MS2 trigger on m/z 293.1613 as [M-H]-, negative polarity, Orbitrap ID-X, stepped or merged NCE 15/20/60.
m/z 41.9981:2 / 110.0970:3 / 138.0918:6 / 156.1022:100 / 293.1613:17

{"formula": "C14H22N4O3", "fragments": "138.0918 C8H12NO-; 110.0970 C7H12N-", "diagnostic_ions": "41.9981 = cyanate", "smiles": "Cc1[nH]ncc1CNC(=O)N1CCCCC1CCC(=O)O"}
